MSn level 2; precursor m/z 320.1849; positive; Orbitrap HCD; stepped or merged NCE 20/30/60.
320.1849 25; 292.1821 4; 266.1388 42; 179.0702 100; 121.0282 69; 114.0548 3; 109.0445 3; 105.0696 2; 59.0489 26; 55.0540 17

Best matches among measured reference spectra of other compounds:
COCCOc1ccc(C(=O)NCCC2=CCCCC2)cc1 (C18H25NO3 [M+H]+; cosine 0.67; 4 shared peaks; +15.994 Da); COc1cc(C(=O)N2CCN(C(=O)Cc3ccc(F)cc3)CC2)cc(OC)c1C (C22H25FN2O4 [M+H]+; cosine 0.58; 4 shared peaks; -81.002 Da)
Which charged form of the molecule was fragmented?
[M+H]+
What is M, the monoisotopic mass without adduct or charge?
319.1784
Formula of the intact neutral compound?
C18H25NO4
Precursor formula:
C18H26NO4+
Which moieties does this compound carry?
amide; methoxy; benzene ring; pyrrolidine
Any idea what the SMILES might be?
COCCOc1ccc(C(=O)N2CCC(OCC3CC3)C2)cc1
